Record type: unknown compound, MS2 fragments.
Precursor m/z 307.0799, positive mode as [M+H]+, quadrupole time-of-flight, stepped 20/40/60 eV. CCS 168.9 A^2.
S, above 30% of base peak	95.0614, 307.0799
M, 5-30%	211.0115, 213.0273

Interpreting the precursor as [M+H]+ gives M = 307.0799 - 1.0073, i.e. 306.0726 Da.
Elemental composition C12H14N6S2 (+1.6 ppm, RDBE 9), picked from 67 formulas within 10 ppm.
Fragment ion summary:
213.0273 C7H9N4S2+, loss of C5H6N2
211.0115 C7H7N4S2+, loss of C5H8N2
95.0614 C5H7N2+, loss of C7H8N4S2
Fragment-to-structure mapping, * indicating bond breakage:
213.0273 *N(C)c1ncnc2nc(SC)sc12
211.0115 *N(C)c1ncnc2nc(SC)sc12
95.0614 *Cc1cnn(C)c1
The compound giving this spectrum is N-methyl-N-[(1-methyl-1H-pyrazol-4-yl)methyl]-2-(methylsulfanyl)-[1,3]thiazolo[4,5-d]pyrimidin-7-amine, C12H14N6S2, SMILES CSc1nc2ncnc(N(C)Cc3cnn(C)c3)c2s1.
